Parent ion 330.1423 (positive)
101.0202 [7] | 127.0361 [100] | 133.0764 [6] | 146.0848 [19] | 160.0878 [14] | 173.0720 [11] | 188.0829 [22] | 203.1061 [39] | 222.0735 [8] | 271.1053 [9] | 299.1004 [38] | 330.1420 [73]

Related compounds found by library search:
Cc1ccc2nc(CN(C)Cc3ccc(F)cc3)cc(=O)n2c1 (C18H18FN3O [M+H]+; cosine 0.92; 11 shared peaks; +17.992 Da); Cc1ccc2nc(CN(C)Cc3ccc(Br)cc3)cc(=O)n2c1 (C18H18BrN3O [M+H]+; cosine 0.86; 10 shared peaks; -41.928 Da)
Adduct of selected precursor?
[M+H]+
What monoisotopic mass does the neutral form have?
329.1340
Formula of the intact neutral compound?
C18H17F2N3O
Which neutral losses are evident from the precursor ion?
CH5N (methylamine) to 299.1004
Unsaturation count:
11
Canonical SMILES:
Cc1ccc2nc(CN(C)Cc3ccc(F)c(F)c3)cc(=O)n2c1
Which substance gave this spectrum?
2-({[(3,4-difluorophenyl)methyl](methyl)amino}methyl)-7-methyl-4H-pyrido[1,2-a]pyrimidin-4-one
Instrument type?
Bruker timsTOF Pro 2
Which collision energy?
20/40/60 eV combined
CCS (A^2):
171.4
